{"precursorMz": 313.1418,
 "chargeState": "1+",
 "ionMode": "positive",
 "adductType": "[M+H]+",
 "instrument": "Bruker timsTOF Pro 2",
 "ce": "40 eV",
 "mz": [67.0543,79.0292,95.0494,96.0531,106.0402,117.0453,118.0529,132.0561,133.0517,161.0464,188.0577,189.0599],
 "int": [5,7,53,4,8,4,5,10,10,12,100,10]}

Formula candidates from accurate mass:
C9H22Cl2N8 (+0.2 ppm), C14H20F4O3 (-1.1 ppm), C15H16N6O2 (+3.4 ppm), C10H17ClN10 (+6.1 ppm); 42 CHNOPSFCl formulas within 10 ppm
Formula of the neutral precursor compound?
C15H16N6O2
Major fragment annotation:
188.0577 C8H6N5O+, 95.0494 C6H7O+, 79.0292 C4H3N2+
Annotated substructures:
urea; furan; pyrazole; pyrimidine
Structure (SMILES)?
CC(c1ccco1)N(C)C(=O)Nc1cnn(-c2ncccn2)c1
Proper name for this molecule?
1-[1-(furan-2-yl)ethyl]-1-methyl-3-[1-(pyrimidin-2-yl)-1H-pyrazol-4-yl]urea
